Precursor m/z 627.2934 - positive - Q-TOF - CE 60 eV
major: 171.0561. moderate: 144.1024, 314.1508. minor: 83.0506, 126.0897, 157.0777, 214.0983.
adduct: [2M+H]+
formula: C17H19N3O3
fragments: 314.1508 C17H20N3O3+; 171.0561 C10H7N2O+; 144.1024 C7H14NO2+
groups: amide; benzene ring; morpholine; pyrazole
smiles: O=C(c1c[nH]nc1-c1ccccc1)N1CCOC2(CCOC2)C1
